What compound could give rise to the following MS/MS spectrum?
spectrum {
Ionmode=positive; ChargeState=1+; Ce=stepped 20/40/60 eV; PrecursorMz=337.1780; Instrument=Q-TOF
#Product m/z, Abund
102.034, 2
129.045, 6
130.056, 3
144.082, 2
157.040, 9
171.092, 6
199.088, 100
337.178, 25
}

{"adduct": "[M+H]+", "formula": "C18H20N6O", "smiles": "Cn1c(NC(=O)c2ccc(N3CCCC3)c(C#N)c2)nnc1C1CC1"}
